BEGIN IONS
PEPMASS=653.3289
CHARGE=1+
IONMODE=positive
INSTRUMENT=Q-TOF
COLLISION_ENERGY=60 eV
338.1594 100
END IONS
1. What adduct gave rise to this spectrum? [2M+Na]+
2. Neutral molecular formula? C16H21N5O2
3. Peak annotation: 338.1594 C16H21N5NaO2+
